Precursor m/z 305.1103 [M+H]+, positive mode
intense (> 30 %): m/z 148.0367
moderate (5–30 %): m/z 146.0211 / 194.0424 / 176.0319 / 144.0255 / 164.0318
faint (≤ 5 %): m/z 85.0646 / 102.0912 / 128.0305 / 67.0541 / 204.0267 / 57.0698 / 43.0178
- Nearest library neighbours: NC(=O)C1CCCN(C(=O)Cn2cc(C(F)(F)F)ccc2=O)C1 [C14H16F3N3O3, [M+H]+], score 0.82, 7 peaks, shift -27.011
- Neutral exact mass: 304.1035
- What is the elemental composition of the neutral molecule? C13H15F3N2O3
- how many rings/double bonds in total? 6
- Detected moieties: amide, pyridine, trifluoromethyl
- SMILES: O=C(Cn1cccc(C(F)(F)F)c1=O)NCC1CCCO1
- Instrument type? Orbitrap ID-X
- Which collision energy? NCE 60%
